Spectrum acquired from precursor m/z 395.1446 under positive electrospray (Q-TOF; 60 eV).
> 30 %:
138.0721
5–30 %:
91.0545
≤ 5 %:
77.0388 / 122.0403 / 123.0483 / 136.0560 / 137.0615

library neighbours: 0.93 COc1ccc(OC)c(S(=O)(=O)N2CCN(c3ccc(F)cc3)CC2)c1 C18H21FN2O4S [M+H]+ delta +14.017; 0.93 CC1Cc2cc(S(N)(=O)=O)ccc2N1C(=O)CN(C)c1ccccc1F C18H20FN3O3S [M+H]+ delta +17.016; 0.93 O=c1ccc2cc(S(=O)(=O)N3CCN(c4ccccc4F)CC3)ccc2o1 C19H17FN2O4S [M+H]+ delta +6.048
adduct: [M+H]+
candidate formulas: C18H28ClFO4S (-1.9 ppm), C19H23FN2O4S (+2.7 ppm), C14H23F5N2O3S (+6.0 ppm), C20H24F2N2S2 (+6.2 ppm), C15H27Cl2F3N2O2 (-7.2 ppm); 153 CHNOPSFCl formulas within 10 ppm
formula: C19H23FN2O4S
smiles: COc1cc(S(=O)(=O)N2CCN(c3ccc(F)cc3)CC2)c(OC)cc1C
